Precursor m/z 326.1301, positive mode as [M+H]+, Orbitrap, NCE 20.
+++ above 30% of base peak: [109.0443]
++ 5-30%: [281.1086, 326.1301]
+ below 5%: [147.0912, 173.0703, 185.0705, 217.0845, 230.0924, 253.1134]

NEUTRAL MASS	325.1227
CANDIDATE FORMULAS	C18H16FN3O2 (+0.5 ppm), C13H19F4N3S (-2.3 ppm), C7H19ClF3N7O2 (-3.9 ppm), C21H15N3O (+4.0 ppm); 23 CHNOPSFCl formulas within 5 ppm
FORMULA	C18H16FN3O2
SMILES	Cc1cc2cc(NC(=O)C(=O)NCc3ccc(F)cc3)ccc2[nH]1
